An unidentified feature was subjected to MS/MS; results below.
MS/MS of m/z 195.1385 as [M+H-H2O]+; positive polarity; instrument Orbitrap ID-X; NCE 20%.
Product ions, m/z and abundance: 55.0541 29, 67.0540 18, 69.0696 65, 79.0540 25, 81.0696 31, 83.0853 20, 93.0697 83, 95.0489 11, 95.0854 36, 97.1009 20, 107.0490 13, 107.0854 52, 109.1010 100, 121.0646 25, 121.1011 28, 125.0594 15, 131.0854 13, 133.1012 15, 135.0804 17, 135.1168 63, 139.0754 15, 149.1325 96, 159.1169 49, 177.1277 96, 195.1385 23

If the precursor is [M+H-H2O]+, then M = 195.1385 + 17.0033 = 212.1418 Da.
Unambiguously C12H20O3: the only formula within 5 ppm (+2.6 ppm, RDBE 3).
Fragments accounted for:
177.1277 C12H17O+, loss of water (H2O)
159.1169 C12H15+, loss of two waters (H4O2)
149.1325 C11H17+, loss of formic acid (or H2O + CO) (CH2O2)
135.1168 C10H15+, loss of C2H4O2
109.1010 C8H13+, loss of C4H6O2
107.0854 C8H11+, loss of C4H8O2
95.0854 C7H11+, loss of C5H8O2
93.0697 C7H9+, loss of C5H10O2
69.0696 C5H9+, loss of C7H10O2
Class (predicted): Dihydrofurans / Furanones
Top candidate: 5-(6-Methyl-6-hydroxyheptyl)furan-2(5H)-one, C12H20O3, SMILES C(CCC1C=CC(=O)O1)CCC(C)(C)O
WARNING: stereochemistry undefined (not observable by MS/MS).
